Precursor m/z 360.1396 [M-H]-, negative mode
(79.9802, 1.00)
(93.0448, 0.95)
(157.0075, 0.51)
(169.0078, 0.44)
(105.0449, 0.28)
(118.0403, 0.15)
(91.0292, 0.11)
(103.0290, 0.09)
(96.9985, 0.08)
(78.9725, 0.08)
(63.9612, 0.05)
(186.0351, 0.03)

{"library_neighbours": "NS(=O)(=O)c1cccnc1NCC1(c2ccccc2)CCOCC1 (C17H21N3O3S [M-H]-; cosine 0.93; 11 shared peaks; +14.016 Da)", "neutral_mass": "361.1460", "formula": "C18H23N3O3S", "name": "2-({[4-(2-methylphenyl)oxan-4-yl]methyl}amino)pyridine-3-sulfonamide", "smiles": "Cc1ccccc1C1(CNc2ncccc2S(N)(=O)=O)CCOCC1", "instrument": "Bruker timsTOF Pro 2", "collision_energy": "60 eV", "ccs": "181.9"}
